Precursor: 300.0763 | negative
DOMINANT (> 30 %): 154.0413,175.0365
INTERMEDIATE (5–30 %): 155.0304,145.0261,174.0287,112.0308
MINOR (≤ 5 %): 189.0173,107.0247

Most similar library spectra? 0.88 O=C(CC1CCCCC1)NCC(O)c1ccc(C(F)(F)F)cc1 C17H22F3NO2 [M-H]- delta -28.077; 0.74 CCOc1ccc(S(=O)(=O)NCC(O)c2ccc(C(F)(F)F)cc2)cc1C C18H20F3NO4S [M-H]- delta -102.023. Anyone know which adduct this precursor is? [M-H]-. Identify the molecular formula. C13H11F4N3O. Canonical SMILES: OC(CNc1ncc(F)cn1)c1ccc(C(F)(F)F)cc1. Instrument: Orbitrap ID-X. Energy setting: 30% (normalized).
